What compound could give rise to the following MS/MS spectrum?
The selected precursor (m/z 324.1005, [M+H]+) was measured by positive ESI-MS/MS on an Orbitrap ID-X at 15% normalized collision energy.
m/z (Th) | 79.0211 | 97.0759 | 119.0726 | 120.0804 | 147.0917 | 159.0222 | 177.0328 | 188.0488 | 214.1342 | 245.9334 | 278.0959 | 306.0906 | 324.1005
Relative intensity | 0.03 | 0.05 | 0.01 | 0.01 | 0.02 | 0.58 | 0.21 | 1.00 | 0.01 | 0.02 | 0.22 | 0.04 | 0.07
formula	C14H17N3O4S
groups	carboxylic acid; sulfonamide; benzene ring; pyrazole
smiles	Cc1c(S(=O)(=O)NCC(C(=O)O)c2ccccc2)cnn1C
